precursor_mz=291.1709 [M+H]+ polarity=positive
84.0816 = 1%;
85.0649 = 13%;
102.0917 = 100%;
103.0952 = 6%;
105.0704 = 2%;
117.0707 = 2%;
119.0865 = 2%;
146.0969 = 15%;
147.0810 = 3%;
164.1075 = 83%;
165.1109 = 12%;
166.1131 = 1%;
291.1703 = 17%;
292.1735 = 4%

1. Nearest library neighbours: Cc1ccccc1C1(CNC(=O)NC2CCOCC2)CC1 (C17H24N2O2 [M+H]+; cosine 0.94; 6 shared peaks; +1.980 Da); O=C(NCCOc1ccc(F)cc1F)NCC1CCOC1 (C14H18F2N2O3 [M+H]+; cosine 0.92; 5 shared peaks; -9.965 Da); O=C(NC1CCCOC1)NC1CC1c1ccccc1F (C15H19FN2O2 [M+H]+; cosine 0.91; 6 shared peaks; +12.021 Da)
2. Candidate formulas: C16H22N2O3 (+2.0 ppm), C10H23N6O2P (+5.6 ppm), C9H19FN8O2 (+7.3 ppm); 14 CHNOPSFCl formulas within 10 ppm
3. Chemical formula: C16H22N2O3
4. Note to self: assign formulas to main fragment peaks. 164.1075 C10H14NO+, 146.0969 C10H12N+, 102.0917 C5H12NO+
5. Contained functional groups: urea; benzene ring
6. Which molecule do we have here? 1-{[(3S)-3,4-dihydro-1H-2-benzopyran-3-yl]methyl}-3-[(oxolan-2-yl)methyl]urea
7. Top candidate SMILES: O=C(NCC1CCCO1)NCC1Cc2ccccc2CO1
8. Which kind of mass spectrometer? Bruker timsTOF Pro 2
9. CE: 20 eV
10. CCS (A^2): 168.8
